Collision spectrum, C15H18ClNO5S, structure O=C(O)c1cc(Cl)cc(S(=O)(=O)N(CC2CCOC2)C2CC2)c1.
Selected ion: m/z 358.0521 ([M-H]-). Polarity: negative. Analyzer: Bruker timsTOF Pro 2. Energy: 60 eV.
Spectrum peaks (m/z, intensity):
- above 30% of base peak: 63.9635 [O2S-]
- 5-30%: 64.9709 [HO2S-] / 109.9928
- below 5%: 173.9506
Ion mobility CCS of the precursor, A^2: 181.8
